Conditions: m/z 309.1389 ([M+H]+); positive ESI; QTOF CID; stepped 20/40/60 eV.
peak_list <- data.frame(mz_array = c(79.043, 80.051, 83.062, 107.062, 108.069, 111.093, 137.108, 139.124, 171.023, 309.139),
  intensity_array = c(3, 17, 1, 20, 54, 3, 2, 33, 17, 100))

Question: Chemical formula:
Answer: C14H20N4O2S
Question: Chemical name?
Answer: 3,5-diethyl-1-methyl-N-(4-methylpyridin-3-yl)-1H-pyrazole-4-sulfonamide
Question: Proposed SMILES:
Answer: CCc1nn(C)c(CC)c1S(=O)(=O)Nc1cnccc1C
